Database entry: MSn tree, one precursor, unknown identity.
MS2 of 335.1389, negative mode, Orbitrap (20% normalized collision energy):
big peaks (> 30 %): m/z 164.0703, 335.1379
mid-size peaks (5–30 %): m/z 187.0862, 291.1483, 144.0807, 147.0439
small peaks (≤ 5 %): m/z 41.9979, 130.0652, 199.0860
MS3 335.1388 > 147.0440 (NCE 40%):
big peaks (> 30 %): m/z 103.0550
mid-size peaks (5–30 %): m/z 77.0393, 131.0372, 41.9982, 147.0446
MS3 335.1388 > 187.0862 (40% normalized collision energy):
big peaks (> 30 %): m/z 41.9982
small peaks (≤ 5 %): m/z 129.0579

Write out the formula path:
C20H19N2O3- -(C9H8O2)-> C11H11N2O-
1. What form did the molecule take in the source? [M-H]-
2. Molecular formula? C20H20N2O3
3. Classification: Carboxylic acids and derivatives / Amino acids, peptides, and analogues
4. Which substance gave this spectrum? EiM08-12773
5. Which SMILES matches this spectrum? Cc1cc2ccccc2n1CC(=O)NC(Cc1ccccc1)C(=O)O
